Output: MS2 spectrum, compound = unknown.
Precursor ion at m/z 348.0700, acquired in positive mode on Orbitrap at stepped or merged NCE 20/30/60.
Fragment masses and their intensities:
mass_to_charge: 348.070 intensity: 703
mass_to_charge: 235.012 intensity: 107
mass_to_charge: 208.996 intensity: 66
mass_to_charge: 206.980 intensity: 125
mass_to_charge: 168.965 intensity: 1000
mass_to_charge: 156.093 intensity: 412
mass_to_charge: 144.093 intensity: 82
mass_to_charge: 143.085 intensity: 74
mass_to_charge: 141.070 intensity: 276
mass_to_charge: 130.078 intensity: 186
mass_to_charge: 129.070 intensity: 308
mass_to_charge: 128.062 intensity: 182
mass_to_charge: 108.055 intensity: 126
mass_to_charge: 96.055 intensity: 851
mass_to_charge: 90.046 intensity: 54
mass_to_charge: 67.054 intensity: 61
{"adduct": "[M+H]+", "formula": "C16H18BrN3O", "smiles": "Brc1cccc(C2(CNc3ncccn3)CCOCC2)c1"}
